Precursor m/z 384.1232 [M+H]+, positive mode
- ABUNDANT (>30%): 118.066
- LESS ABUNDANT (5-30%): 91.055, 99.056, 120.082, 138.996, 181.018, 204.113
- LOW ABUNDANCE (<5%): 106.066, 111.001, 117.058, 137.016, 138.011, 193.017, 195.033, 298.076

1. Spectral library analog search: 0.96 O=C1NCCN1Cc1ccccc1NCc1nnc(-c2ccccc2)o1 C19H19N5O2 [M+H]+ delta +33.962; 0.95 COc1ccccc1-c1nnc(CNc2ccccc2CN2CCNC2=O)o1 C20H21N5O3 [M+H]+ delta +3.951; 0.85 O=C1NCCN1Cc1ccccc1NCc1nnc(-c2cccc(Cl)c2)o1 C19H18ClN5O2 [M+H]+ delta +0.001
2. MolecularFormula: C19H18ClN5O2
3. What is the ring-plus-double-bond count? 13
4. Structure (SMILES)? O=C1NCCN1Cc1ccccc1NCc1nnc(-c2ccc(Cl)cc2)o1
5. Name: 1-{[2-({[5-(4-chlorophenyl)-1,3,4-oxadiazol-2-yl]methyl}amino)phenyl]methyl}imidazolidin-2-one
6. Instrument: Bruker timsTOF Pro 2
7. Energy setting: 40 eV
8. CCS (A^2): 269.4
